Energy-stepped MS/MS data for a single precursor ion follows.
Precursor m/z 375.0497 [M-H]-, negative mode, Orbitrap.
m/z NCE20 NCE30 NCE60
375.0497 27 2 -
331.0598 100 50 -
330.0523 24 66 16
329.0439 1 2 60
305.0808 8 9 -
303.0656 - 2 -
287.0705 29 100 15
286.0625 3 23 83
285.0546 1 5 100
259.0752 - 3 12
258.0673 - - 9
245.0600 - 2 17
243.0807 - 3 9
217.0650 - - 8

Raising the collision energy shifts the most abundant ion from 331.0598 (C20H11O5-) to 285.0546 (C19H9O3-).
Candidate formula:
C21H12O7
Is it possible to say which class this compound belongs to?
1-benzopyrans
Which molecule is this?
6-Carboxyfluorescein
Write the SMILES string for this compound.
O=C(O)c1ccc2c(c1)C1(OC2=O)c2ccc(O)cc2Oc2cc(O)ccc21
